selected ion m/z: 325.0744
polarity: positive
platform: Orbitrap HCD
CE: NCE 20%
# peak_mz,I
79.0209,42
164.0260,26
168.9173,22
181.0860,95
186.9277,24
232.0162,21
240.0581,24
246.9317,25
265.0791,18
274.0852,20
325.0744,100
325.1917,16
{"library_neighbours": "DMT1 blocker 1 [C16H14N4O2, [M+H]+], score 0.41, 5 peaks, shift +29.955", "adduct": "[M+H]+", "neutral_mass": "324.0666", "candidate_formulas": "C7H18ClFN4O5S (+0.2 ppm), C10H19F3O4S2 (-1.7 ppm), C18H13ClN2O2 (+1.8 ppm), C8H13F5N4O2S (-2.5 ppm), C14H6F2N8 (-3.8 ppm); 45 CHNOPSFCl formulas within 5 ppm", "formula": "C18H13ClN2O2", "groups": "lactam, benzene ring, aryl chloride", "smiles": "O=C1NN(c2ccccc2)C(=O)C1=CC=Cc1ccccc1Cl", "name": "CPYPP"}
